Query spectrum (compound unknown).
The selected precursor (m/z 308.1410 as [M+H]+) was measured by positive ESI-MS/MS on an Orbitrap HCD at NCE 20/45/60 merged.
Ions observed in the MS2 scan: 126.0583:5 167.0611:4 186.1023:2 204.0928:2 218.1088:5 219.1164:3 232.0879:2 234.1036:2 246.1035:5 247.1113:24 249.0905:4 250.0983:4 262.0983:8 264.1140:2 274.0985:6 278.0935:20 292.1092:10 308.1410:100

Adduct [M+H]+ -> M = 308.1410 - 1.0073 = 307.1337 Da
Of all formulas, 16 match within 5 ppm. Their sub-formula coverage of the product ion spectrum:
C16H22NO3P 0.0 ppm, 33%
C7H20ClF2N7O2 +0.7 ppm, 67%
C15H18FN3O3 +1.6 ppm, 90%
C12H22ClF4NO +3.6 ppm, 46%
C11H22F4NO2P +4.2 ppm, 51%
best_formula=C15H18FN3O3 ppm_error=+1.6 rdbe=8
Major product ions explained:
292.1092 C14H15FN3O3+, loss of CH4
278.0935 C13H13FN3O3+, loss of C2H6
274.0985 C14H13FN3O2+, loss of CH6O
262.0983 C13H13FN3O2+, loss of C2H6O
246.1035 C13H13FN3O+, loss of C2H6O2
218.1088 C12H13FN3+, loss of C3H6O3
126.0583 C6H7FN2+, loss of C9H12NO3
Bond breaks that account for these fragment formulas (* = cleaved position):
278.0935 *c1ncnc(Nc2cc(OC)c(OC)c(OC)c2)c1F
126.0583 *c1ncnc(CC)c1F
Structure: CCc1ncnc(Nc2cc(OC)c(OC)c(OC)c2)c1F (C15H18FN3O3).
